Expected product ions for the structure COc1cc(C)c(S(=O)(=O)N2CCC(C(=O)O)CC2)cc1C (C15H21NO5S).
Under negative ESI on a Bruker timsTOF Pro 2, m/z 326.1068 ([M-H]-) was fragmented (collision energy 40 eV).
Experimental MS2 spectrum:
77.964:8 120.058:37 121.065:2 135.068:17 135.082:33 136.053:39 148.044:9 148.076:24 184.019:82 199.044:100 200.035:8 200.042:3 212.038:42 214.049:12 214.056:48 282.020:2 282.116:20
CCS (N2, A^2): 182.3
